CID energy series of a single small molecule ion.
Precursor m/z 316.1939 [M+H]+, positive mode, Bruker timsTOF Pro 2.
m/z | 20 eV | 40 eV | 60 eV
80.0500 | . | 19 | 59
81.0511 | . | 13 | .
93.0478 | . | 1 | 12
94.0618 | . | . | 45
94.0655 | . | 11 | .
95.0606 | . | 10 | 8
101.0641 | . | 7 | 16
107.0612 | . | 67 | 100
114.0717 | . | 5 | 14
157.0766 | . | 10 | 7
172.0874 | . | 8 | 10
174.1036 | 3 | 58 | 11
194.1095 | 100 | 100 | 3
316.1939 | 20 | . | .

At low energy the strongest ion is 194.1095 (C10H13FN3+), but at high energy 107.0612 (C6H7N2+) outgrows it.
What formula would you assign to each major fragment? 194.1095 C10H13FN3+; 174.1036 C10H12N3+; 172.0874 C10H10N3+; 114.0717 C6H9FN+; 107.0612 C6H7N2+; 101.0641 C5H8FN+; 94.0655 C6H8N+; 80.0500 C5H6N+. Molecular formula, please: C17H22FN5. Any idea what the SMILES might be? CN(Cc1cccnc1)CC1CC(F)CN1Cc1ncccn1.
